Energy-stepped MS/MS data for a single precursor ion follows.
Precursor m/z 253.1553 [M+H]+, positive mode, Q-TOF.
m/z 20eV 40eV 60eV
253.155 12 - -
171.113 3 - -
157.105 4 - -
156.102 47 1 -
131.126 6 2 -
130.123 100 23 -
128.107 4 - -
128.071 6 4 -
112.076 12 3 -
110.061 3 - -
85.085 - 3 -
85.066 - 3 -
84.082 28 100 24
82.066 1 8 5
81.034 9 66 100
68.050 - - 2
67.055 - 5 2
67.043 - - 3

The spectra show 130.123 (C7H16NO+) as the strongest signal at low energy, with 81.034 (C5H5O+) taking its place at high energy.
Chemical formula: C13H20N2O3
Proposed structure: CCOCC1CCN(C(=O)NCc2ccoc2)C1
